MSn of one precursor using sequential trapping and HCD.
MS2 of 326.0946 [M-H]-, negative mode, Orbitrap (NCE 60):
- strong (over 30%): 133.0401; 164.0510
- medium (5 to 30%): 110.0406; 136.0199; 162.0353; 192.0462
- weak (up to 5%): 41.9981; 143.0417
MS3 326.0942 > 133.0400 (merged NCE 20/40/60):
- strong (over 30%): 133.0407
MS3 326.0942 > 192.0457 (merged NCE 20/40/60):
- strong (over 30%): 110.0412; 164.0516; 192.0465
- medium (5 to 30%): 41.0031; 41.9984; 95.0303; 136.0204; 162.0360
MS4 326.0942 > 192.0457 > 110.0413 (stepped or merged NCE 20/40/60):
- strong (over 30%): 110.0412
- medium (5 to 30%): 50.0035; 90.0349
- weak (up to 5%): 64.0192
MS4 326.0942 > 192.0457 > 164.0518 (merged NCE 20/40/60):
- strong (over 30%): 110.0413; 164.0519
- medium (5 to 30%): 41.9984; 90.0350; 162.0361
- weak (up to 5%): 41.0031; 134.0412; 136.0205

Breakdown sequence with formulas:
C17H13FN3O3- -(C10H8FNO2)-> C7H5N2O-
{"formula": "C17H14FN3O3", "smiles": "O=C(CCC(=O)Nc1noc2ccccc12)Nc1ccc(F)cc1"}
